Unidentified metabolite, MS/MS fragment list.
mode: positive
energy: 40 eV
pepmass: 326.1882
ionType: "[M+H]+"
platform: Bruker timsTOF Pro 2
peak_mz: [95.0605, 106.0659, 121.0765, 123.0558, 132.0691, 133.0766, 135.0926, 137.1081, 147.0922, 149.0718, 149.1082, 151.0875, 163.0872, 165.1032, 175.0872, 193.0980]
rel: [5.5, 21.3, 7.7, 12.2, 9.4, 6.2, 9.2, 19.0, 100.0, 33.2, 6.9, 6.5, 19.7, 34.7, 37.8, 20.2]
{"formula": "C16H24FN3O3", "name": "{3-fluoro-1-[1-methyl-3-(oxan-4-yl)-1H-pyrazole-4-carbonyl]piperidin-3-yl}methanol", "smiles": "Cn1cc(C(=O)N2CCCC(F)(CO)C2)c(C2CCOCC2)n1"}
